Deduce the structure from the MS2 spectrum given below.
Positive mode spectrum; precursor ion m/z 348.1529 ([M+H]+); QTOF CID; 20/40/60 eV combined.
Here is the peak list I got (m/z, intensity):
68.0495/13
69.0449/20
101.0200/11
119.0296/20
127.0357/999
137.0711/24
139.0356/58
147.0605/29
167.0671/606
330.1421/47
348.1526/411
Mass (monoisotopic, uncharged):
347.1445
Parent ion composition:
C18H20F2N3O2+
Assigned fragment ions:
330.1421 C18H18F2N3O+; 167.0671 C10H9F2+; 139.0356 C8H5F2+; 127.0357 C7H5F2+
Q: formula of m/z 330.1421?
C18H18F2N3O+
Neutral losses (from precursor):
H2O (water) to 330.1421
Neutral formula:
C18H19F2N3O2
Count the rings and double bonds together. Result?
10
Groups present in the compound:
amide, alcohol, benzene ring, pyrazole, aryl fluoride
Assigned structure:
O=C(NC1CC(O)C1n1cccn1)C1(c2c(F)cccc2F)CCC1
